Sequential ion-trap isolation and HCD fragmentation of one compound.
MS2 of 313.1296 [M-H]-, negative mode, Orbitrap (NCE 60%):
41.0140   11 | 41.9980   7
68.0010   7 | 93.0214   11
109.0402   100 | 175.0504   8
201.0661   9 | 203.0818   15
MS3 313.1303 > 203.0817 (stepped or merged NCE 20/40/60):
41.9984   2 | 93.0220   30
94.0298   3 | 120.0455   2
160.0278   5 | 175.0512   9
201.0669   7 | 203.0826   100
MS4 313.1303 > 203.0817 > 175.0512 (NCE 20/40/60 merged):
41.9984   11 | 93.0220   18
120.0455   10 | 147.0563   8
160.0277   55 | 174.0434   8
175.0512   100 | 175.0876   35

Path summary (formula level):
C16H17N4O3- -(C5H6N2O)-> C11H11N2O2- -(C2H4)-> C9H7N2O2-
Molecular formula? C16H18N4O3. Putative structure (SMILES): O=C(c1cncc(O)c1)N1CCCCC1c1noc(C2CC2)n1.
